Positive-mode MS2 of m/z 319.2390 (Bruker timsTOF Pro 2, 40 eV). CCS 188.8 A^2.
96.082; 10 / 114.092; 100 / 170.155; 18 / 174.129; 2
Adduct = [M+H]+
Neutral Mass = 318.2307
Formula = C19H30N2O2
Fragments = 170.155 C10H20NO+; 114.092 C6H12NO+; 96.082 C6H10N+
Smiles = CCc1ccc(NC(=O)C(C)N2CCC(OC(C)(C)C)C2)cc1
